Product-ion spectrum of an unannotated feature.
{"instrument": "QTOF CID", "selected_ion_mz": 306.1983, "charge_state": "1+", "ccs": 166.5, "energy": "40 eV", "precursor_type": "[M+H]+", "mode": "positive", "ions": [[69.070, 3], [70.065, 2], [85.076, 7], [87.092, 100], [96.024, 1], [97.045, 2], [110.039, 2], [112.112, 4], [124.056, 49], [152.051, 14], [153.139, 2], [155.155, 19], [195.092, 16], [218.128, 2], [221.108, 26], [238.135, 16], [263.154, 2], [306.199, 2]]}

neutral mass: 305.1903
precursor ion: C17H25FN3O+
formula: C17H24FN3O
rdbe: 7
groups: amide, tertiary amine, pyridine, piperazine, aryl fluoride
smiles: N1(C(=O)CCc2cncc(F)c2)CCN(C2CCCC2)CC1
name: 1-(4-cyclopentylpiperazin-1-yl)-3-(5-fluoropyridin-3-yl)propan-1-one
